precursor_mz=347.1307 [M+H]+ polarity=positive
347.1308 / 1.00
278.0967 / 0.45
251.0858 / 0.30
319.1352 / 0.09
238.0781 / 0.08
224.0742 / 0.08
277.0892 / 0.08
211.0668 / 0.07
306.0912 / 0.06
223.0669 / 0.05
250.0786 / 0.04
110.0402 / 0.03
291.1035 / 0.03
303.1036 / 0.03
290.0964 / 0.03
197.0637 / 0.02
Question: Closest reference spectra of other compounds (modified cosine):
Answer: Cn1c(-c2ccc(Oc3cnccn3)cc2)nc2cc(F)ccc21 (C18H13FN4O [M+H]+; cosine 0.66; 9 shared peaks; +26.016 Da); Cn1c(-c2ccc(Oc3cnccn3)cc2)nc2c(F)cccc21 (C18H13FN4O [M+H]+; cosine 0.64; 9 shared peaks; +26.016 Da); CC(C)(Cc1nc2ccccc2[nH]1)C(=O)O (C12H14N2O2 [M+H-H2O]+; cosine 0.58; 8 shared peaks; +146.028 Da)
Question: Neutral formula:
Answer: C20H15FN4O
Question: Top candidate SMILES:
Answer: Fc1cccc2c1nc(-c1ccc(Oc3cnccn3)cc1)n2C1CC1
Question: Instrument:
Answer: Bruker timsTOF Pro 2
Question: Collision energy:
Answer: 20/40/60 eV combined
Question: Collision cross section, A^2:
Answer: 183.4
